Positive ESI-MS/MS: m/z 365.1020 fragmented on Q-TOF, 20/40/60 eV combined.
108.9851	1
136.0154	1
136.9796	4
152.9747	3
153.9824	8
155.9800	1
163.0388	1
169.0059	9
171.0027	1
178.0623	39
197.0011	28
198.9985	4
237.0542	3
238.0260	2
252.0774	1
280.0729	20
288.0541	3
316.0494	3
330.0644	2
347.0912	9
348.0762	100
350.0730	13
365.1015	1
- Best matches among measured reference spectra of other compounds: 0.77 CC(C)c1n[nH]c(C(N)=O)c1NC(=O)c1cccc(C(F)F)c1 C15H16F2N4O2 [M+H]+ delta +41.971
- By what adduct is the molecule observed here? [M+H]+
- From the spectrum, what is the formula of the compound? C16H17ClN4O4
- Fragment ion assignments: 348.0762 C16H15ClN3O4+; 347.0912 C16H16ClN4O3+; 316.0494 C15H11ClN3O3+; 237.0542 C10H10ClN4O+; 197.0011 C9H6ClO3+; 169.0059 C8H6ClO2+; 152.9747 C7H2ClO2+; 136.9796 C7H2ClO+
- Losses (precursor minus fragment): H3N (ammonia) to 348.0762, H2O (water) to 347.0912
- Which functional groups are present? ester; amide; methoxy; benzene ring; pyrazole; aryl chloride
- Please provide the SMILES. c1(Cl)ccc(C(=O)OC)cc1C(=O)Nc1c(C(C)C)n[nH]c1C(N)=O
- Identity: methyl 3-{[5-carbamoyl-3-(propan-2-yl)-1H-pyrazol-4-yl]carbamoyl}-4-chlorobenzoate
